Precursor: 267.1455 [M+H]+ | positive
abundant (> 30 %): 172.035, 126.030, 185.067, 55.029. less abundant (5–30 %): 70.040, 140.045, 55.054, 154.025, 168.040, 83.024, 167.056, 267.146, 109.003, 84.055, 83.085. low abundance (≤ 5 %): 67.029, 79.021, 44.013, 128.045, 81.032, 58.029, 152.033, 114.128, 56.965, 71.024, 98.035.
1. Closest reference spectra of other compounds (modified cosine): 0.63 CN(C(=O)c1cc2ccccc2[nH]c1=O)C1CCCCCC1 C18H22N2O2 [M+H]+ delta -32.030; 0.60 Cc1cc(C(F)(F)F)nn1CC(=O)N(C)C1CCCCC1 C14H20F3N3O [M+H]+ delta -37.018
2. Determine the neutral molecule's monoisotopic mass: 266.1379
3. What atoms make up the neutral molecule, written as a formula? C12H18N4O3
4. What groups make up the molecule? amide; pyrimidine
5. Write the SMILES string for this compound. CN(C(=O)c1[nH]c(=O)[nH]c(=O)c1N)C1CCCCC1
6. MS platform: Orbitrap ID-X, MSn scans merged into one pseudo-MS2
7. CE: merged NCE 15/20/40/60
